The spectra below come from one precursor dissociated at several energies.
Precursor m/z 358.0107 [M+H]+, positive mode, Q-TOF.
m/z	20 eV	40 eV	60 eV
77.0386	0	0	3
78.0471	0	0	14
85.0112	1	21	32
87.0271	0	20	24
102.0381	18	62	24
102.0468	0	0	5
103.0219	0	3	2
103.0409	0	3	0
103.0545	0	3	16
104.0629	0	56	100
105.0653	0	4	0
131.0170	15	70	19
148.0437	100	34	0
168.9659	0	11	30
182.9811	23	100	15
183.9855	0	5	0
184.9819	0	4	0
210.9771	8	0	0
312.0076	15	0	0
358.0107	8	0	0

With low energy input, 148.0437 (C5H10NO2S+) is the prominent product ion; with high energy input, 104.0629 (C8H8+) is.
Formula: C14H16BrNO3S
Smiles: O=C(CCc1cccc(Br)c1)NC1(C(=O)O)CCSC1
